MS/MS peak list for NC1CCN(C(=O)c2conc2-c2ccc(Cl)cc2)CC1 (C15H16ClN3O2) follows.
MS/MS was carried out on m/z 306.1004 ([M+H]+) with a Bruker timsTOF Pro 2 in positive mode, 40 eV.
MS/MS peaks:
84.0815 [7]
111.0004 [10]
123.0005 [4]
150.0115 [50]
178.0063 [100]
206.0016 [8]
